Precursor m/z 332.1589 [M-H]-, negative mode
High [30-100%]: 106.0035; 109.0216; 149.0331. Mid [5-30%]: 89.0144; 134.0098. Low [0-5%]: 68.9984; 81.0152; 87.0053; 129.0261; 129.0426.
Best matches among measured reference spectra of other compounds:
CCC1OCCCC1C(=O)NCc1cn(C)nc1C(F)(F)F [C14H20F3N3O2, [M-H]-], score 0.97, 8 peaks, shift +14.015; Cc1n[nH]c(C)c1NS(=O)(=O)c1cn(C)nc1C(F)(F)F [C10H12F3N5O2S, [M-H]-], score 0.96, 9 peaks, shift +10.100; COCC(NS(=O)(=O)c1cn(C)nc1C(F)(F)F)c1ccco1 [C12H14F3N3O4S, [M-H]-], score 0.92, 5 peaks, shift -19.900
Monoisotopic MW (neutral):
333.1664
Composition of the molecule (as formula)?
C15H22F3N3O2
Structural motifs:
amide, pyrazole, trifluoromethyl
Putative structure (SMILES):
CC(C)C1OCCCC1C(=O)NCc1cn(C)nc1C(F)(F)F
Instrument:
Bruker timsTOF Pro 2
Energy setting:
60 eV
CCS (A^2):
178.4
